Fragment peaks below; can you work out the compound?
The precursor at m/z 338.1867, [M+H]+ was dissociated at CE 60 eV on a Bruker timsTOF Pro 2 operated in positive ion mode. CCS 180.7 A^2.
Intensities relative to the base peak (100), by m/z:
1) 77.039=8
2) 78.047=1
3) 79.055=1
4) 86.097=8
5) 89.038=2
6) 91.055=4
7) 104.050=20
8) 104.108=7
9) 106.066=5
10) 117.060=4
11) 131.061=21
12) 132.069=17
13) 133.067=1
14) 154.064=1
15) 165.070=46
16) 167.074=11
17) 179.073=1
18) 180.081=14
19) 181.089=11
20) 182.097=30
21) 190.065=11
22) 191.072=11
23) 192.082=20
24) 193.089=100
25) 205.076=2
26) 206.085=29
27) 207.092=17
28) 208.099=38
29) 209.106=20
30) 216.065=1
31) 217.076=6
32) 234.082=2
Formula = C20H23N3O2
Smiles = CCN(C(=O)Nc1c(-c2ccccc2)[nH]c2ccccc12)C(C)CO
